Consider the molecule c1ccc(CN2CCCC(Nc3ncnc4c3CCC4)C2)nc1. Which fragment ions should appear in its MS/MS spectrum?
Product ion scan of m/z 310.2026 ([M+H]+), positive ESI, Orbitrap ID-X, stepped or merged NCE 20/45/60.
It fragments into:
  peak_mz Rel. Int.     label
-----------------------------
  82.0647         3    C5H8N+
  83.0726         4    C5H9N+
  96.0804         2   C6H10N+
 106.0647        16    C7H8N+
 121.0757         6   C7H9N2+
 158.0960         2  C11H12N+
 175.1228        75 C11H15N2+
 202.1336        67 C12H16N3+
 310.2025       100 C18H24N5+
